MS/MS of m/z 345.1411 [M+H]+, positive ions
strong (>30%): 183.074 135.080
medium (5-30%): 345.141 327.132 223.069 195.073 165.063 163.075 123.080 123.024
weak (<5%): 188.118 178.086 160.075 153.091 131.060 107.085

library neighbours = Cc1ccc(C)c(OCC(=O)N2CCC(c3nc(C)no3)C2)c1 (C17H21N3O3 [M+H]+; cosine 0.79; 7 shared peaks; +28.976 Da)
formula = C16H19F3N2O3
fragments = 327.132 C16H18F3N2O2+, 223.069 C8H10F3N2O2+, 195.073 C7H10F3N2O+, 183.074 C6H10F3N2O+, 165.063 C6H8F3N2+, 163.075 C10H11O2+, 135.080 C9H11O+, 123.080 C8H11O+
smiles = CCC1=NN(C(=O)COc2cc(C)cc(C)c2)C(O)(C(F)(F)F)C1
instrument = Orbitrap ID-X
collision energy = 20% (normalized)
